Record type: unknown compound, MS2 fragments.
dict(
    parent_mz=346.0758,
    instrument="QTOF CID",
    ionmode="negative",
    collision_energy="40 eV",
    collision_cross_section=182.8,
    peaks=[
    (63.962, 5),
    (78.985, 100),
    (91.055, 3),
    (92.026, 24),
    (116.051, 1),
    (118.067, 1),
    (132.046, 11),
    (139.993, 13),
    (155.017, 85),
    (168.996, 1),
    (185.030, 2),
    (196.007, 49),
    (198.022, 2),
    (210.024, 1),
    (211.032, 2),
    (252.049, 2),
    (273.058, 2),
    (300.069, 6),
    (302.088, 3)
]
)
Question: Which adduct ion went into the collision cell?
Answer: [M-H]-
Question: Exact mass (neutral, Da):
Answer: 347.0827
Question: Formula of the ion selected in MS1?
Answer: C17H16NO5S-
Question: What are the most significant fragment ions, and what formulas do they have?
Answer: 300.069 C16H14NO3S-; 196.007 C8H6NO3S-; 155.017 C7H7O2S-; 139.993 C6H4O2S-; 132.046 C8H6NO-; 78.985 CH3O2S-; 63.962 O2S-
Question: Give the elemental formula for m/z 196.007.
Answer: C8H6NO3S-
Question: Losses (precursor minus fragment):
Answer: CH2O2 (formic acid (or H2O + CO)) to 300.069
Question: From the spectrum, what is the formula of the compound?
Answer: C17H17NO5S
Question: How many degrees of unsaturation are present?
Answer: 10
Question: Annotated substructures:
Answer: carboxylic acid, amide, benzene ring
Question: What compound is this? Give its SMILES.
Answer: CS(=O)(=O)c1cccc(C(=O)NC(Cc2ccccc2)C(=O)O)c1
